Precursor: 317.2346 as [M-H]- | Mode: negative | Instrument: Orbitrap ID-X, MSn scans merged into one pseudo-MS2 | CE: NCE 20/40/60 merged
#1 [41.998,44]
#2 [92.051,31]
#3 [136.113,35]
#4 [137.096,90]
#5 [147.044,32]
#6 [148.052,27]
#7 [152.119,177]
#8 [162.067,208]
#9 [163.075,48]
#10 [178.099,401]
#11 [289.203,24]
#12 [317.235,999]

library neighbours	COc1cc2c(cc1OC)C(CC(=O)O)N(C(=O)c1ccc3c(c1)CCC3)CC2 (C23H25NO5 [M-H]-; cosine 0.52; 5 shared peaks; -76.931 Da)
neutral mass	318.2420
formula	C18H30N4O
groups	urea; piperidine; pyrazole
smiles	C1(C)CCN(C(=O)Nc2cc(C(C)(C)C)nn2C)CC12CCC2
